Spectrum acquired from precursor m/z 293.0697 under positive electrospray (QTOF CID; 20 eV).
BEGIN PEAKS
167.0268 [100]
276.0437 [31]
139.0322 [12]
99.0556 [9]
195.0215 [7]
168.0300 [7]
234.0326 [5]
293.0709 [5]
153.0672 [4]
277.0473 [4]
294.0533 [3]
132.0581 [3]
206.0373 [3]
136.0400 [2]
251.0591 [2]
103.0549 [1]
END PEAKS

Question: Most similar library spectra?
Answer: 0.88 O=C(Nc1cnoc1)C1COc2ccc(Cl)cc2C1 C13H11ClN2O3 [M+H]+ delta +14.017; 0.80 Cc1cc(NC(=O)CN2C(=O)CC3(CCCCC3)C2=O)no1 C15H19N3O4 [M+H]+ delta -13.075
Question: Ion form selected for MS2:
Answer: [M+H]+
Question: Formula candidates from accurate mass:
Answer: C11H14ClFN2O4 (-0.6 ppm), C13H18Cl2O3 (-3.0 ppm), C14H13ClN2O3 (+3.3 ppm); 58 CHNOPSFCl formulas within 10 ppm
Question: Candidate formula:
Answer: C14H13ClN2O3
Question: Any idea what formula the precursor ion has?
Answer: C14H14ClN2O3+
Question: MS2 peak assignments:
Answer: 276.0437 C14H11ClNO3+, 195.0215 C10H8ClO2+, 167.0268 C9H8ClO+, 139.0322 C8H8Cl+, 99.0556 C4H7N2O+
Question: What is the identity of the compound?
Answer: 6-chloro-N-(5-methyl-1,2-oxazol-4-yl)-3,4-dihydro-2H-1-benzopyran-3-carboxamide
Question: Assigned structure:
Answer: Cc1oncc1NC(=O)C1COc2ccc(Cl)cc2C1
